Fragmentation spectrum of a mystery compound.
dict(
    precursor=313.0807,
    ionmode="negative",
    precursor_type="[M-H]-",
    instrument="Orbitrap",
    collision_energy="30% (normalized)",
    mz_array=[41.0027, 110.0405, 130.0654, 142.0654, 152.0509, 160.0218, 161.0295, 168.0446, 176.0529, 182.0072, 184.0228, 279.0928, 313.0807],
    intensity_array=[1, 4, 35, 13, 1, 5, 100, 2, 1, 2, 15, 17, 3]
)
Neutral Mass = 314.0889
Precursor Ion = C17H14FN2OS-
Fragments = 161.0295 C9H7NS-, 160.0218 C9H6NS-, 130.0654 C9H8N-, 110.0405 C6H5FN-
Formula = C17H15FN2OS
Rdbe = 11
Groups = amide, thioether, benzene ring, indole, aryl fluoride
Smiles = Cc1[nH]c2ccccc2c1SCC(=O)Nc1ccc(F)cc1
